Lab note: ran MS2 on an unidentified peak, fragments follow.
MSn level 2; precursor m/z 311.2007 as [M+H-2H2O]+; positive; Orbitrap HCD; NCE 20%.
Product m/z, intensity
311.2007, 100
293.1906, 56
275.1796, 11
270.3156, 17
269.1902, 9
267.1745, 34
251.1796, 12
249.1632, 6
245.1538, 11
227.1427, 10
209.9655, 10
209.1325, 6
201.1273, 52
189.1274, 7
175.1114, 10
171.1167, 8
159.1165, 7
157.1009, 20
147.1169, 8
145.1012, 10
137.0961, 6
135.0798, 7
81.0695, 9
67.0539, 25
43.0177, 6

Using [M+H-2H2O]+, the arithmetic 311.2007 + 35.0139 gives 346.2146 Da for M.
Accurate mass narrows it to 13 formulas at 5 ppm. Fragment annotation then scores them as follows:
C21H30O4 +0.4 ppm, 90%
C11H28F2N6O4 +1.6 ppm, 81%
C18H31FO5 -2.9 ppm, 57%
C15H31N4O3P +3.4 ppm, 71%
C14H27FN6O3 +4.9 ppm, 71%
Final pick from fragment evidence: C21H30O4, at +0.4 ppm, RDBE 7.
Which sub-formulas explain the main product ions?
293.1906 C21H25O+, loss of water (H2O)
275.1796 C21H23+, loss of two waters (H4O2)
267.1745 C19H23O+, loss of C2H4O
251.1796 C19H23+, loss of C2H4O2
245.1538 C16H21O2+, loss of C5H6
227.1427 C16H19O+, loss of C5H8O
201.1273 C14H17O+, loss of C7H10O
157.1009 C12H13+, loss of C9H14O2
67.0539 C5H7+, loss of C16H20O2
Solution: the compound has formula C21H30O4 and SMILES C12CC=C3CC(O)CC(O)C3(C)C1C(O)CC1(C)C(C(C)=O)=CCC21.
Classification: Oxosteroids
